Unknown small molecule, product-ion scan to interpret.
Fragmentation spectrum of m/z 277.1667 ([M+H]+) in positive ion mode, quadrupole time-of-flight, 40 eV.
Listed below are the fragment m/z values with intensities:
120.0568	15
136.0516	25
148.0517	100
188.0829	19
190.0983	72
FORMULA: C14H20N4O2
SMILES: CC1(O)CN(C(=O)Nc2cccnc2N2CCCC2)C1
